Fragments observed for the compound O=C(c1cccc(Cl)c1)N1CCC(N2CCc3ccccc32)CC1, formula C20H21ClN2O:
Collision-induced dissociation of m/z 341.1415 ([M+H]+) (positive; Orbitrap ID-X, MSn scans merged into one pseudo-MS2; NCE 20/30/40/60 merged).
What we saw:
75.0229:23[C6H3+] 120.0807:6[C8H10N+] 129.0101:11 132.0808:14[C9H10N+] 138.9945:100[C7H4ClO+] 139.0055:16 222.0683:58[C12H13ClNO+] 341.1414:44[C20H22ClN2O+]
